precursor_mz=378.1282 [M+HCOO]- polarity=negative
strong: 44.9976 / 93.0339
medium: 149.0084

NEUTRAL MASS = 333.1300
FORMULA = C14H18F3N3O3
SMILES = C(NC(=O)C(C)n1nc(C(F)(F)F)ccc1=O)C1CCOCC1
INSTRUMENT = Orbitrap ID-X
COLLISION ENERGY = 60% (normalized)
